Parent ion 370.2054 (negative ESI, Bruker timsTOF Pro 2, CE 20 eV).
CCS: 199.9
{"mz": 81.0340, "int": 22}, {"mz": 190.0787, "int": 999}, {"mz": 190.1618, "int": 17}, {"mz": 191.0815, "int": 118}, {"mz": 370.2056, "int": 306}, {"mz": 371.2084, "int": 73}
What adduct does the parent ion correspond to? [M-H]-. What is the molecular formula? C20H26FN5O. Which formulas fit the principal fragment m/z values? 190.0787 C10H9FN3-. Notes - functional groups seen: tertiary amine; urea; benzene ring; piperidine; pyrazole; aryl fluoride. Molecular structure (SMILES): C=C(C)CN1CCC(NC(=O)Nc2ccnn2Cc2ccc(F)cc2)CC1.
